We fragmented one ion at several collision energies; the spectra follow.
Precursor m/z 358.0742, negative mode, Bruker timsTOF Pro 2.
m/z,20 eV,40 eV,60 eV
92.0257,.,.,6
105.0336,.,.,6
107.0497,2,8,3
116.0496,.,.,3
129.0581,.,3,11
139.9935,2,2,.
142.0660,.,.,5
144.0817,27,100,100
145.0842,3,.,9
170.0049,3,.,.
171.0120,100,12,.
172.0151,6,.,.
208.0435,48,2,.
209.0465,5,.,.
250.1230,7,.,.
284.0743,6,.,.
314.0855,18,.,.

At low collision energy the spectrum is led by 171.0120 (C7H7O3S-); at high energy, 144.0817 (C10H10N-) takes over.
- Give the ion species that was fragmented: [M-H]-
- MS2 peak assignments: 314.0855 C17H16NO3S-; 208.0435 C10H10NO2S-; 171.0120 C7H7O3S-; 144.0817 C10H10N-; 129.0581 C9H7N-
- Elemental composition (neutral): C18H17NO5S
- Predicted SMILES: O=S(=O)(c1ccc(C(=O)O)c(OC)c1)N1CC2(CC2)c2ccccc21
